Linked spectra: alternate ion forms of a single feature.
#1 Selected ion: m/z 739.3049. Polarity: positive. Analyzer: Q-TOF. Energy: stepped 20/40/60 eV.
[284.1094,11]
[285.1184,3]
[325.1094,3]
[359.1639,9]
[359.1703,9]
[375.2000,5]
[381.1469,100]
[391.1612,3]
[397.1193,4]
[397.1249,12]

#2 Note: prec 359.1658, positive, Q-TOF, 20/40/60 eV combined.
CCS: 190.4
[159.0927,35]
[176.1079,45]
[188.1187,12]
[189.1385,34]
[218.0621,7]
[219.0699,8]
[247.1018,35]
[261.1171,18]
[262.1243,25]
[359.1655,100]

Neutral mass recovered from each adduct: 358.1578 from 739.3049 as [2M+Na]+; 358.1585 from 359.1658 as [M+H]+.
Q: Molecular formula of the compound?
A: C17H22N6OS
Q: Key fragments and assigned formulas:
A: from the [2M+Na]+ precursor, 381.1469 C17H22N6NaOS+
Q: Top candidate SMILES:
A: CCN(CC)c1ccc(-c2nnc(SCc3nc(C)no3)n2C)cc1
